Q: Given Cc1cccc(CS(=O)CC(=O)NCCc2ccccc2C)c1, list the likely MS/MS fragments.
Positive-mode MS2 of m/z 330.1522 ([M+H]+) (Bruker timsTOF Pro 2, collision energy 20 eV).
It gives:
DOMINANT [> 30 %] at m/z 105.070.
INTERMEDIATE [5–30 %] at m/z 223.149	267.121	295.116	312.143	330.153.
MINOR [≤ 5 %] at m/z 119.086	284.148.
CCS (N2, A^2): 175.3
